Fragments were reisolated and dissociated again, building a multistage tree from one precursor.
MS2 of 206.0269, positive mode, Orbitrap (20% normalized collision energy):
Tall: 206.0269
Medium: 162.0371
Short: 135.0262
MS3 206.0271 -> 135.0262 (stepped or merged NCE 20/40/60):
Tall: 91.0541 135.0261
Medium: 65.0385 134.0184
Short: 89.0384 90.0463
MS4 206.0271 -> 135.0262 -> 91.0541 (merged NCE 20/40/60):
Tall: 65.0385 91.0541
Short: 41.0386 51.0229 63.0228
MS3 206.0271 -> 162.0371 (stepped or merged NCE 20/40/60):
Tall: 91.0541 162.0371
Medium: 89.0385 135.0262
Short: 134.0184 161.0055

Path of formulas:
C10H8NO2S+ -(CO2)-> C9H8NS+
By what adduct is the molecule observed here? [M+H]+. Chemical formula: C10H7NO2S. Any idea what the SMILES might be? O=C(O)c1ccc(-c2cscn2)cc1.
